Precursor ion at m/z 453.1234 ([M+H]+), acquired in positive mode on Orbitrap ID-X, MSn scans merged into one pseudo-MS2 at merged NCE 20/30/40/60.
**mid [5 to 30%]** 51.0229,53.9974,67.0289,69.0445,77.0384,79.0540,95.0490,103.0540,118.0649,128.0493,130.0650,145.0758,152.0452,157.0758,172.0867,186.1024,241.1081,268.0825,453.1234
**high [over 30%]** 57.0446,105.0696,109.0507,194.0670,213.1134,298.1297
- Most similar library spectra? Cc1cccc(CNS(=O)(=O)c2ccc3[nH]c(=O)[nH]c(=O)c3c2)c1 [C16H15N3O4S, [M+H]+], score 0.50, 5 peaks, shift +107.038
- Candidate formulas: C22H18ClFN6O2 (-0.6 ppm), C15H25F4N2O5PS (+0.7 ppm), C20H27Cl2FO6 (-1.7 ppm); 165 CHNOPSFCl formulas within 5 ppm
- What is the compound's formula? C22H18ClFN6O2
- Assigned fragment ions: 105.0696 C8H9+, 103.0540 C8H7+, 79.0540 C6H7+, 77.0384 C6H5+
- Any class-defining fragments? 77.0384 = phenyl
- Output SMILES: Cn1c(=O)c2c(n(C)c1=O)n1c(-c3c(F)cccc3Cl)nnc1n2CCc1ccccc1
